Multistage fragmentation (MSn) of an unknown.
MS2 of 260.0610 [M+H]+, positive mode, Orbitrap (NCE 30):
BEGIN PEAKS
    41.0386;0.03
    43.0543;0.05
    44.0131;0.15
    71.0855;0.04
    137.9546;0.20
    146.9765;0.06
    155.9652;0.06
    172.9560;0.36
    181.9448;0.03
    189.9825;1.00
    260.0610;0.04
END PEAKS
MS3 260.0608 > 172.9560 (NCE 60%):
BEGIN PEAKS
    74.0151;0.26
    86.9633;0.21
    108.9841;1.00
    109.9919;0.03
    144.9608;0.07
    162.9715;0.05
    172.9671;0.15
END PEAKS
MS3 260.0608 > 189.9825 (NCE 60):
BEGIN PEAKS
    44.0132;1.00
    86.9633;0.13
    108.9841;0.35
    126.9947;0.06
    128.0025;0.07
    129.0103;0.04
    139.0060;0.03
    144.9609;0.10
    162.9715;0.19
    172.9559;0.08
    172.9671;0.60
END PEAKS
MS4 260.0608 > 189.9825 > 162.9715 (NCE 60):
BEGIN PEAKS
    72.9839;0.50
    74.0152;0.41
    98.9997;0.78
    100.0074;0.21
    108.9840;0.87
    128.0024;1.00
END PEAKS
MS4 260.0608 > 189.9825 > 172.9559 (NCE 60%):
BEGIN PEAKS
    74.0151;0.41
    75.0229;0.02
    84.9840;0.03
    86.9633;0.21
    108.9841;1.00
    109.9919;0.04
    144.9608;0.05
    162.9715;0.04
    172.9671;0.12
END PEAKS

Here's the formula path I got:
C12H16Cl2NO+ -(C5H13N)-> C7H3Cl2O+
C12H16Cl2NO+ -(C5H10)-> C7H6Cl2NO+ -(CHN)-> C6H5Cl2O+
C12H16Cl2NO+ -(C5H10)-> C7H6Cl2NO+ -(H3N)-> C7H3Cl2O+
Formula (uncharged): C12H15Cl2NO
Deduced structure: CCCC(C)NC(=O)c1ccc(Cl)c(Cl)c1
